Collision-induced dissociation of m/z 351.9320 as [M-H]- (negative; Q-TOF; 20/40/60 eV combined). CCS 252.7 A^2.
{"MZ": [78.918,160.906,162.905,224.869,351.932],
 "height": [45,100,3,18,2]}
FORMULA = C10H12BrNO4S2
SMILES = c1(Br)ccsc1S(=O)(=O)N1CCC(C)C1C(=O)O
